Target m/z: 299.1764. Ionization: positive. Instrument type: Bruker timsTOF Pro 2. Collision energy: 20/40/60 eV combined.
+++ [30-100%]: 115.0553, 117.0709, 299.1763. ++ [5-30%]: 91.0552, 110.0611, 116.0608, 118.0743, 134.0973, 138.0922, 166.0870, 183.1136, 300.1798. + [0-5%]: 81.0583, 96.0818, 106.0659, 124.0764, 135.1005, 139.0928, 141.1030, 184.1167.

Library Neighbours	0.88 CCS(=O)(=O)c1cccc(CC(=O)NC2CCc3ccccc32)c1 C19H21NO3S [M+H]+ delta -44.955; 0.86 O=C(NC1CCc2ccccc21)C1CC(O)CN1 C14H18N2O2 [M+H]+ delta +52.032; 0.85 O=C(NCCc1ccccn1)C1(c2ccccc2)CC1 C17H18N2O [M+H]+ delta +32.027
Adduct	[M+H]+
Formula	C18H22N2O2
Smiles	Cc1noc(C)c1CC(C)C(=O)NC1Cc2ccccc2C1
